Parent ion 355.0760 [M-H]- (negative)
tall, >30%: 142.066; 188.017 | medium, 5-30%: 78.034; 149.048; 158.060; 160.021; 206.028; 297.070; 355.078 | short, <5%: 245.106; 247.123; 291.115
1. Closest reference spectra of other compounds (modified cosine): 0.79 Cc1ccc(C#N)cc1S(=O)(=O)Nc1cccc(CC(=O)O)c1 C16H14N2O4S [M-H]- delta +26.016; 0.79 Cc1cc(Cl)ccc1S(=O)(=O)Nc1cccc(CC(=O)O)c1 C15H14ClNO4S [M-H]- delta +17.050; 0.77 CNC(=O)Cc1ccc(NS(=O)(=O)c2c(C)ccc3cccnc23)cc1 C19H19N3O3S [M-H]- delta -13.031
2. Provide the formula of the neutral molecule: C18H16N2O4S
3. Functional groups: carboxylic acid; aniline nitrogen; sulfonamide; benzene ring; pyridine
4. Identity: 2-[4-(6-methylquinoline-5-sulfonamido)phenyl]acetic acid
5. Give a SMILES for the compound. Cc1ccc2ncccc2c1S(=O)(=O)Nc1ccc(CC(=O)O)cc1
6. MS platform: Bruker timsTOF Pro 2
7. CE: 40 eV
8. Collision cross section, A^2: 190.8
